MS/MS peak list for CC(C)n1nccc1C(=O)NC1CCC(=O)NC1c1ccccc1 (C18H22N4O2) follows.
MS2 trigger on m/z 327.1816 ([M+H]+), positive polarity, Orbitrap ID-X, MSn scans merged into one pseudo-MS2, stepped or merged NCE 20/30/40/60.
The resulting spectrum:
55.0178; 0.26 [C3H3O+] / 91.0541; 0.59 [C7H7+] / 95.0238; 0.75 [C4H3N2O+] / 113.0344; 0.13 / 115.0541; 0.09 [C9H7+] / 129.0697; 0.10 [C10H9+] / 137.0709; 0.19 [C7H9N2O+] / 173.1074; 0.26 [C11H13N2+] / 174.0914; 1.00 [C11H12NO+] / 268.1081; 0.10 [C15H14N3O2+] / 285.1349; 0.12 [C15H17N4O2+] / 327.1802; 0.09 [C18H23N4O2+]
